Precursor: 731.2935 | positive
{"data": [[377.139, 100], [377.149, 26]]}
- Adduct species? [2M+Na]+
- Neutral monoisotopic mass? 354.1514
- Formula: C19H22N4OS
- MS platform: Bruker timsTOF Pro 2
- Which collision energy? 20 eV
